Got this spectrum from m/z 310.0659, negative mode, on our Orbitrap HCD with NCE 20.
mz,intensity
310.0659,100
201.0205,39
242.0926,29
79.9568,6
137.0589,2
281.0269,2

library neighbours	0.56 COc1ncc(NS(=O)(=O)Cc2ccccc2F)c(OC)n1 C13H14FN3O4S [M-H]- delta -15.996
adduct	[M-H]-
neutral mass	311.0740
candidate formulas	C14H7F2N7 (+0.2 ppm), C11H16F2NO5P (-0.8 ppm), C12H16ClF2NO4 (-1.3 ppm), C6H17ClF2N5O3P (+2.0 ppm), C13H14FN3O3S (-2.6 ppm); 30 CHNOPSFCl formulas within 5 ppm
formula	C13H14FN3O3S
precursor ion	C13H13FN3O3S-
smiles	CCOc1ncc(NS(=O)(=O)Cc2ccccc2F)cn1
name	N-(2-ethoxypyrimidin-5-yl)-1-(2-fluorophenyl)methanesulfonamide
